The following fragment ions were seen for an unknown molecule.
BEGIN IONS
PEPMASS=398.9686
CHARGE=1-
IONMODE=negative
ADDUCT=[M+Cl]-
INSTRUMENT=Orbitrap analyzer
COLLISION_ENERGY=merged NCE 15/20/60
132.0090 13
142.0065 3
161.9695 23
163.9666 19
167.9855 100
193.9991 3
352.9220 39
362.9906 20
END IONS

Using [M+Cl]-, the arithmetic 398.9686 - 34.9694 gives 363.9992 Da for M.
Formula: C14H9Cl2F3N2O2, -0.3 ppm, RDBE 9 (one of 86 candidates at 5 ppm).
The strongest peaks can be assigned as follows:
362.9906 C14H8Cl2F3N2O2-, loss of hydrogen chloride (ClH)
193.9991 C7H4ClF3N-, loss of C7H5Cl2NO2
167.9855 C7H3ClNO2-, loss of C7H6Cl2F3N
142.0065 C6H5ClNO-, loss of C8H4Cl2F3NO
132.0090 C7H2NO2-, loss of C7H7Cl3F3N
What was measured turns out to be O=C(Nc1cc(Cl)ccc1O)Nc1cc(C(F)(F)F)ccc1Cl, i.e. C14H9Cl2F3N2O2.
What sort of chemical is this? Benzenoids > Benzene and substituted derivatives > N-phenylureas
